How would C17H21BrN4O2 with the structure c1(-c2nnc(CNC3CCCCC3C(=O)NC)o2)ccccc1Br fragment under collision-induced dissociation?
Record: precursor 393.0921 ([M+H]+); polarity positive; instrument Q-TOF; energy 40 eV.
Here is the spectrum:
138.0920 / 100, 169.1342 / 84, 110.0967 / 73, 81.0700 / 41, 109.0651 / 18, 95.0492 / 17, 151.1235 / 11, 126.0919 / 11, 95.0861 / 9, 140.1076 / 7, 93.0697 / 6, 79.0543 / 5
Ion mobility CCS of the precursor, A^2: 189.0
